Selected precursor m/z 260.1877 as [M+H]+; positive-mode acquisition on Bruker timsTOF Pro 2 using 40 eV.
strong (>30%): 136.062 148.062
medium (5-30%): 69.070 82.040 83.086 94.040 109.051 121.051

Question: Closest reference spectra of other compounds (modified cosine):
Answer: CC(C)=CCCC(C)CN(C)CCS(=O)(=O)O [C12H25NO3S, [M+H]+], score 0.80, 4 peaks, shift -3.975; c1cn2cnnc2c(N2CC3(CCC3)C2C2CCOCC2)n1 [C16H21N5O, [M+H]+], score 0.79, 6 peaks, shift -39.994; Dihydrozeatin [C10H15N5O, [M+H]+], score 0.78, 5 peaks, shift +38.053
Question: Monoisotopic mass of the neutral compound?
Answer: 259.1797
Question: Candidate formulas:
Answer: C11H22FN5O (-1.6 ppm), C14H21N5 (+2.8 ppm), C13H26ClN3 (-4.3 ppm), C13H25NO4 (+8.0 ppm)
Question: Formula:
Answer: C14H21N5
Question: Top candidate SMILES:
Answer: n1ccn2cnnc2c1N1CCCC1(C)CC(C)C
